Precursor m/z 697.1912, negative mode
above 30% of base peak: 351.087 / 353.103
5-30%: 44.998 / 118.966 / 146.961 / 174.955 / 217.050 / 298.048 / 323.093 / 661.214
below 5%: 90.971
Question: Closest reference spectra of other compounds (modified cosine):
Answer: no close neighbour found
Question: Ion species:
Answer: [M+Cl]-
Question: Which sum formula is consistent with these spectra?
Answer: C32H38O15
Question: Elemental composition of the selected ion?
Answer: C32H38ClO15-
Question: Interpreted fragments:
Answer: 661.214 C32H37O15-, 353.103 C20H17O6-, 351.087 C20H15O6-, 323.093 C19H15O5-, 44.998 CHO2-
Question: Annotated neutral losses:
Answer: ClH (hydrogen chloride) to 661.214
Question: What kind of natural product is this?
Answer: Shikimates and Phenylpropanoids > Flavonoids > Flavonols
Question: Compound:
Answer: Epimedoside A
Question: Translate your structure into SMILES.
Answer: CC(C)=CCc1c(OC2OC(CO)C(O)C(O)C2O)cc(O)c2c(=O)c(OC3OC(C)C(O)C(O)C3O)c(-c3ccc(O)cc3)oc12
Question: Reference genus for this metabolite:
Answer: Epimedium
Question: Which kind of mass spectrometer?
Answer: Orbitrap ID-X, MSn scans merged into one pseudo-MS2
Question: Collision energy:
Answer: merged NCE 15/20/40/60
